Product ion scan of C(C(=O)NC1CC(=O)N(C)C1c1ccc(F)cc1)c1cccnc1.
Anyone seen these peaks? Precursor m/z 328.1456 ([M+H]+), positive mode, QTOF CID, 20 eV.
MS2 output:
m/z 120.0446 intensiteit 4 | m/z 137.0715 intensiteit 9 | m/z 178.0667 intensiteit 3 | m/z 192.0824 intensiteit 60 | m/z 209.1094 intensiteit 22 | m/z 269.1093 intensiteit 4 | m/z 297.1045 intensiteit 14 | m/z 328.1463 intensiteit 100.
Ion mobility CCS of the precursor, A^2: 182.3
